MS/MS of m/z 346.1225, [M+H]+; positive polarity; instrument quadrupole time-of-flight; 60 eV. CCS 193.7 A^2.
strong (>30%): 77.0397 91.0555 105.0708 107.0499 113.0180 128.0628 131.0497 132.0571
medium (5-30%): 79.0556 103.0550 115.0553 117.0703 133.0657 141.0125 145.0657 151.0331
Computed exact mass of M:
345.1147
Which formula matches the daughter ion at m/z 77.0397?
C6H5+
Which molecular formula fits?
C17H19N3O3S
Suggested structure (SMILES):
c1cc(C2CC2C)oc1C1CC1C(=O)Nc1nc(CC(N)=O)cs1
